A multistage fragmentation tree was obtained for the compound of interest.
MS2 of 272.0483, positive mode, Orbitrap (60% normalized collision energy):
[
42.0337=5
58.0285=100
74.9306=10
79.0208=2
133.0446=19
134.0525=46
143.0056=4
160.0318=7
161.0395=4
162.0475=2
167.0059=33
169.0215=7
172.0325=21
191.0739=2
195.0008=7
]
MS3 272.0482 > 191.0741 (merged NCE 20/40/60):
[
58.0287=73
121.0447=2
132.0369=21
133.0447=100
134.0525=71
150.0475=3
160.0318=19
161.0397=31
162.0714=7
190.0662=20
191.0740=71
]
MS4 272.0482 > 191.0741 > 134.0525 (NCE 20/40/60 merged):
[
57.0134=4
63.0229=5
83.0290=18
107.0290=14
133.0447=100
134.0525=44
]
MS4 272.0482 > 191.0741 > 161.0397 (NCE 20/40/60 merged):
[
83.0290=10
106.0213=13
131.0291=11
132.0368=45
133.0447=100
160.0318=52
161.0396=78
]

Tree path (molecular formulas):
C12H12ClFNO3+ -(CH2ClO2)-> C11H10FNO+ -(C2H3NO)-> C9H7F+
C12H12ClFNO3+ -(CH2ClO2)-> C11H10FNO+ -(CH4N)-> C10H6FO+
Q: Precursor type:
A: [M+H]+
Q: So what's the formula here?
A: C12H11ClFNO3
Q: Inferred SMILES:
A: CN1C(=O)CC(C(=O)O)C1c1ccc(Cl)c(F)c1
